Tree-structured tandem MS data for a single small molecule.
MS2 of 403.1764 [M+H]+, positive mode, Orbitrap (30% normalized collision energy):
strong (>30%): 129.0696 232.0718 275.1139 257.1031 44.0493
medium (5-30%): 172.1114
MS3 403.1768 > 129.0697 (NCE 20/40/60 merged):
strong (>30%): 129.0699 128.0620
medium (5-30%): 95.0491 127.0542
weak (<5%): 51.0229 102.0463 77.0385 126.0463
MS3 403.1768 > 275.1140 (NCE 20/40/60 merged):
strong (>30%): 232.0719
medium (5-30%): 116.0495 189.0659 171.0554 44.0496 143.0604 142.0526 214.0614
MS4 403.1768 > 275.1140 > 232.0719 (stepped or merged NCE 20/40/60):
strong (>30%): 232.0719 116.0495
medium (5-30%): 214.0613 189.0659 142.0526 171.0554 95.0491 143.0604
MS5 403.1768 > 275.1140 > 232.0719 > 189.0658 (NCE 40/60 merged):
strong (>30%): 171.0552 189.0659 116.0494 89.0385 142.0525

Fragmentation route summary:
C23H23N4O3+ -(C13H14N4O3)-> C10H9+
C23H23N4O3+ -(C10H8)-> C13H15N4O3+ -(C2H5N)-> C11H10N3O3+ -(CHNO)-> C10H9N2O2+
Suggest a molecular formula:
C23H22N4O3
Predicted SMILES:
NC(=O)c1cc(C(=O)N2CCOC3(CCc4ccccc43)C2)nn1-c1ccccc1
